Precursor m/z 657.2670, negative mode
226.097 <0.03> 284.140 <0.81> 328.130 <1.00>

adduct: [2M-H]-
neutral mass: 329.1376
formula: C17H19N3O4
smiles: Cc1cnn(-c2ccc(C(=O)N3CCOCC3CC(=O)O)cc2)c1
instrument: Bruker timsTOF Pro 2
collision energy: 40 eV
ccs: 257.5
